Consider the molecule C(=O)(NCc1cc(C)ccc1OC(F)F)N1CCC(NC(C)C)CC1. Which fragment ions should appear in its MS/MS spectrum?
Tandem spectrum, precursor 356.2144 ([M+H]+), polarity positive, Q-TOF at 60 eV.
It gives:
**abundant (above 30% of base peak)** 84.081 [C5H10N+],123.061 [C8H8F+],99.055 [C4H7N2O+]
**less abundant (5-30%)** 103.055 [C8H7+],121.065 [C8H9O+],82.065 [C5H8N+],77.039 [C6H5+],127.087 [C6H11N2O+],141.103 [C7H13N2O+],67.054 [C5H7+],97.045
**low abundance (below 5%)** 91.054 [C7H7+]
